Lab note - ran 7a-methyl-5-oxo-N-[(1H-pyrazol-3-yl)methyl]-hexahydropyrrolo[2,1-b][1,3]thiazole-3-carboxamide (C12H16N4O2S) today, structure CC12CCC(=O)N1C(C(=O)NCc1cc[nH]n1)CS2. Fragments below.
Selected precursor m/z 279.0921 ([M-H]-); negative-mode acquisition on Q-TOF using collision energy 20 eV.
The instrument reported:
ProductMz: 165.067 279.092 122.062 165.078 122.036 245.105 199.053 199.060 113.007 85.041 113.019
Intensity: 100.0 84.9 77.5 66.1 43.2 24.0 5.7 2.7 2.5 2.4 2.2
assignment: [C8H9N2O2-] [C12H15N4O2S-] [C7H8NO-] [C7H9N4O-] [C5H4N3O-] [C12H13N4O2-] [C8H11N2O2S-] - [C5H5OS-] - [C4H5N2S-]
CCS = 160.2
